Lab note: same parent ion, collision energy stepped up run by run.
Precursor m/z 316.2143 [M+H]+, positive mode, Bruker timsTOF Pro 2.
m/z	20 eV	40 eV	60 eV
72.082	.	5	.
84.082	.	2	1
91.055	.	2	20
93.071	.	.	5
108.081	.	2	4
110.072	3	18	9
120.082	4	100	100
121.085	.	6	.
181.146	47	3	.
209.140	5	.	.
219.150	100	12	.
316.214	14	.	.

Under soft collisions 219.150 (C13H19N2O+) leads; under hard collisions 120.082 (C8H10N+) leads.
Q: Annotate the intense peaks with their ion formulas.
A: 219.150 C13H19N2O+; 181.146 C9H17N4+; 120.082 C8H10N+; 110.072 C5H8N3+; 91.055 C7H7+
Q: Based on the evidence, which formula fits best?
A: C17H25N5O
Q: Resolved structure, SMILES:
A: CCCN(CC(=O)Nc1ccccc1C)Cc1nnc(C)n1C
Q: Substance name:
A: 2-{[(4,5-dimethyl-4H-1,2,4-triazol-3-yl)methyl](propyl)amino}-N-(2-methylphenyl)acetamide
